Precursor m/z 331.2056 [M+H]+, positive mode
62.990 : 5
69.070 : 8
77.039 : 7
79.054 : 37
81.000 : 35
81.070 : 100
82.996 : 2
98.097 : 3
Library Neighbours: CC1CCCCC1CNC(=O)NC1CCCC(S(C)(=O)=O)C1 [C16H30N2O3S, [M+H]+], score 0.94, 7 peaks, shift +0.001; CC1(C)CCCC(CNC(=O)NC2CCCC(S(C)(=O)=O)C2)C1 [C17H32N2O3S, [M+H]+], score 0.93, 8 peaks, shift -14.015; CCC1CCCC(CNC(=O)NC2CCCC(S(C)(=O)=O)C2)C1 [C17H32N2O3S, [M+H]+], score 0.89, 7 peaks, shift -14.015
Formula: C16H30N2O3S
Fragments: 81.070 C6H9+; 81.000 CH5O2S+; 79.054 C6H7+; 77.039 C6H5+; 69.070 C5H9+; 62.990 CH3OS+
Rdbe: 3
Groups: sulfone; urea
Smiles: CC1CCC(NC(=O)NC2CCC(S(C)(=O)=O)CC2)CC1C
Instrument: Bruker timsTOF Pro 2
Collision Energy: 60 eV
Ccs: 183.7
